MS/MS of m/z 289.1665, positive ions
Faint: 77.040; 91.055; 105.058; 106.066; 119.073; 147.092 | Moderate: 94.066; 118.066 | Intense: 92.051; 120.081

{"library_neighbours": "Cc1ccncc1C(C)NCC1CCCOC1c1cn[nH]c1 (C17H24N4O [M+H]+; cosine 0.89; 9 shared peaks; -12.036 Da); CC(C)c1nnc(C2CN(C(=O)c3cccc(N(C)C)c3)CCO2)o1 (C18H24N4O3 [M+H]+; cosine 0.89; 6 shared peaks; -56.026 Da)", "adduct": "[M+H]+", "candidate_formulas": "C10H23F3N4S (-1.1 ppm), C15H20N4O2 (+2.1 ppm), C9H22F2N4O4 (-5.9 ppm); 15 CHNOPSFCl formulas within 10 ppm", "formula": "C15H20N4O2", "smiles": "Cc1ccnc(C(C)N2CC(OCc3nc(C)no3)C2)c1", "instrument": "Bruker timsTOF Pro 2", "collision_energy": "60 eV", "ccs": "169.9"}
